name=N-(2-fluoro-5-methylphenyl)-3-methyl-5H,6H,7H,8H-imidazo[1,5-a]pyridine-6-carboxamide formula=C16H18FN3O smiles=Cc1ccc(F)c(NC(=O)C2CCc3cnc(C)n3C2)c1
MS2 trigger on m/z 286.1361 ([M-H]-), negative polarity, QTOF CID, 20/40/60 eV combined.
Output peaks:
Tall (above 30% of base peak) | 124.0566 [C7H7FN-] / 266.1307 [C16H16N3O-] / 286.1367 [C16H17FN3O-]
Medium (5-30%) | 107.0513 / 107.0621 / 121.0775 [C7H9N2-] / 132.0461 [C8H6NO-] / 145.0777 [C9H9N2-] / 149.0721 [C8H9N2O-] / 159.0802 [C11H11O-]
Short (below 5%) | 122.0606 / 248.1182 [C16H14N3-]
CCS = 173.4
